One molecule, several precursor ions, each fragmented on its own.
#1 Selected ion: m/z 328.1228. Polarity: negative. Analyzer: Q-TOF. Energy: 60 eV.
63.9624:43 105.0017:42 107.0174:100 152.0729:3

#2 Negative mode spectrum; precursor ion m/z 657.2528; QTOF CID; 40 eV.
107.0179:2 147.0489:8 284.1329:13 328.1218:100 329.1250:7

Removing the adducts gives 329.1301 from 328.1228 as [M-H]-; 329.1300 from 657.2528 as [2M-H]-.
Empirical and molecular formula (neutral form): C15H23NO5S
For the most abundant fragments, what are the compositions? from the [2M-H]- precursor, 328.1218 C15H22NO5S-; 284.1329 C14H22NO3S-; 147.0489 C6H11O2S-
Molecule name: rac-(3aR,6aS)-1-[2-(cyclopropanesulfonyl)-2-methylpropanoyl]-octahydrocyclopenta[b]pyrrole-3a-carboxylic acid
Proposed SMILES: CC(C)(C(=O)N1CCC2(C(=O)O)CCCC12)S(=O)(=O)C1CC1
